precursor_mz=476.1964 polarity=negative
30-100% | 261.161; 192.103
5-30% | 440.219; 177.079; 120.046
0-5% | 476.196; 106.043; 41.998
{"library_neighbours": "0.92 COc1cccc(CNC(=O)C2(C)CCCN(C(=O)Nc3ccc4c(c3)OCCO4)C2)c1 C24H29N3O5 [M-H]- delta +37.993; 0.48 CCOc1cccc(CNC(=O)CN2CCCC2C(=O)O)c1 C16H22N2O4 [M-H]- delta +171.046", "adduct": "[M+Cl]-", "neutral_mass": "441.2264", "candidate_formulas": "C21H32FN3O6 (-1.2 ppm), C24H31N3O5 (+1.4 ppm), C22H36FN3OS2 (-3.1 ppm), C17H34ClF2N7S (+3.9 ppm); 51 CHNOPSFCl formulas within 5 ppm", "formula": "C24H31N3O5", "fragments": "440.219 C24H30N3O5-; 261.161 C15H21N2O2-; 192.103 C11H14NO2-; 120.046 C7H6NO-", "name": "N1-(3,5-DIMETHOXYPHENYL)-N3-[(3-METHOXYPHENYL)METHYL]-3-METHYLPIPERIDINE-1,3-DICARBOXAMIDE", "smiles": "COc1cccc(CNC(=O)C2(C)CCCN(C(=O)Nc3cc(OC)cc(OC)c3)C2)c1", "instrument": "Orbitrap ID-X, MSn scans merged into one pseudo-MS2", "collision_energy": "stepped or merged NCE 20/30/40/60"}
